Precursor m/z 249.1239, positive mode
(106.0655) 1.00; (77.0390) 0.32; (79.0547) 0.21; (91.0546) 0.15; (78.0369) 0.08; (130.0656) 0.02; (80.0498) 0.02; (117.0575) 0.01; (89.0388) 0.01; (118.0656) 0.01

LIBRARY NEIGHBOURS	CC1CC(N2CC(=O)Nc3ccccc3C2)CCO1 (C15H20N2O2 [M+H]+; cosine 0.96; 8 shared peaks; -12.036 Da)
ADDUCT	[M+H]+
NEUTRAL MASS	248.1161
FORMULA	C13H16N2O3
PRECURSOR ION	C13H17N2O3+
FRAGMENTS	106.0655 C7H8N+, 91.0546 C7H7+, 79.0547 C6H7+, 77.0390 C6H5+
GROUPS	carboxylic acid; lactam; tertiary amine; benzene ring
SMILES	CCC(C(=O)O)N1CC(=O)Nc2ccccc2C1
NAME	2-(2-oxo-2,3,4,5-tetrahydro-1H-1,4-benzodiazepin-4-yl)butanoic acid
INSTRUMENT	Bruker timsTOF Pro 2
COLLISION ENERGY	60 eV
CCS	154.9
